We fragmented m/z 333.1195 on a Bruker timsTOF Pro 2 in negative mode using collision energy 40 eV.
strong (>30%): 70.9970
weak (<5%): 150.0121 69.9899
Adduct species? [M-H]-
Which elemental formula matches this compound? C16H19FN4OS
Peak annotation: 150.0121 C6H4N3S-
Give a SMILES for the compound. Cc1ccc(F)c(N2CCCC(NC(=O)c3snnc3C)C2)c1
